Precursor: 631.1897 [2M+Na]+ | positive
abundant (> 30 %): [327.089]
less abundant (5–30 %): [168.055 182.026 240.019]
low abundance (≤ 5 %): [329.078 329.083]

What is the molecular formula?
C14H16N4O2S
Functional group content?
amide, thioether, benzene ring, morpholine
Give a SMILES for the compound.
O=C(CSc1ncn(-c2ccccc2)n1)N1CCOCC1
Instrument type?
Bruker timsTOF Pro 2
Which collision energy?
60 eV
CCS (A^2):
252.7
